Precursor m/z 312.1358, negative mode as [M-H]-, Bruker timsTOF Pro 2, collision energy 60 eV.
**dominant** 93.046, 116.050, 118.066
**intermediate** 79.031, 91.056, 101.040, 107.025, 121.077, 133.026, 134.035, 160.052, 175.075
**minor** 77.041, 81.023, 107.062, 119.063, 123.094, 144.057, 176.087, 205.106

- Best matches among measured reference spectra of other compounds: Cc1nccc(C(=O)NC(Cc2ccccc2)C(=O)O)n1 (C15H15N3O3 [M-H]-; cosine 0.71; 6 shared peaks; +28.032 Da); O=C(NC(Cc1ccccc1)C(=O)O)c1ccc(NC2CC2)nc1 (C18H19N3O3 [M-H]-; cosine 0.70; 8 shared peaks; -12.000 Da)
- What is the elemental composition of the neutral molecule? C17H19N3O3
- PRECURSOR_FORMULA: C17H18N3O3-
- Product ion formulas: 160.052 C8H6N3O-; 134.035 C6H4N3O-; 121.077 C7H9N2-; 118.066 C8H8N-; 116.050 C8H6N-; 107.025 C5H3N2O-; 91.056 C7H7-; 79.031 C4H3N2-
- Propose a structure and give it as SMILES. c1ccccc1CC(NC(=O)c1cncnc1C(C)C)C(=O)O
